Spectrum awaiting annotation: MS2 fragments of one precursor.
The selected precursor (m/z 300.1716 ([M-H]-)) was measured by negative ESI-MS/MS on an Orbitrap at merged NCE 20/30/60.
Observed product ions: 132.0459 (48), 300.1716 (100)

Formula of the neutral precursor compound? C17H23N3O2
Structure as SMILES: CNC(=O)Cc1ccc(NC(=O)N2CCCC2C2CC2)cc1
